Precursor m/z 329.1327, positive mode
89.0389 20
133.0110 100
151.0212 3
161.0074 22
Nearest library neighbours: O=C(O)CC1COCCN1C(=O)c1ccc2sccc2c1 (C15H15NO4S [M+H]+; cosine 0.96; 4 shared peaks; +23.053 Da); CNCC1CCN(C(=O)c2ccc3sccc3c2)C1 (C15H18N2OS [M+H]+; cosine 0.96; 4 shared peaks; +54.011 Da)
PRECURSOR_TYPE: [M+H]+
Formula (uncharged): C18H20N2O2S
State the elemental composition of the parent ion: C18H21N2O2S+
Assign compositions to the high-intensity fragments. 161.0074 C9H5OS+, 133.0110 C8H5S+
Which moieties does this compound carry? amide, benzene ring, pyrrolidine, thiophene
Predicted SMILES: O=C(c1cccc2ccsc12)N1CCC(C(=O)N2CCCC2)C1
Chemical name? 1-(1-benzothiophene-7-carbonyl)-3-(pyrrolidine-1-carbonyl)pyrrolidine
Instrument: Bruker timsTOF Pro 2
CE: 60 eV
Collision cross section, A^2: 176.3
